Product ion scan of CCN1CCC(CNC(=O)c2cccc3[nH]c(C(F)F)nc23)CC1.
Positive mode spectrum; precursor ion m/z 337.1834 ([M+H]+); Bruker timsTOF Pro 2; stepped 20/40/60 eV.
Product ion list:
Intense (over 30%) | 126.1287 [C8H16N+] 195.0385 [C9H5F2N2O+] 337.1855 [C17H23F2N4O+]
Moderate (5 to 30%) | 167.0424 [C8H5F2N2+]
Faint (up to 5%) | 117.0453 124.1128 [C8H14N+] 155.0267 175.0314 [C9H4FN2O+]
